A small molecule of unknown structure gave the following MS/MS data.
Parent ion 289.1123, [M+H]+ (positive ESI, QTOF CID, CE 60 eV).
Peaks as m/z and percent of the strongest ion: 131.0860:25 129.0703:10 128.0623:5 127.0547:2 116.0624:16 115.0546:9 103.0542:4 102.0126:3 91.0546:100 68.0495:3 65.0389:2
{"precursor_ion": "C14H17N4OS+", "fragments": "131.0860 C10H11+; 129.0703 C10H9+; 116.0624 C9H8+; 115.0546 C9H7+; 91.0546 C7H7+", "formula": "C14H16N4OS", "groups": "amide, tertiary amine, benzene ring, pyrrolidine", "smiles": "O=C(CN1CCCC1c1ccccc1)Nc1nncs1"}
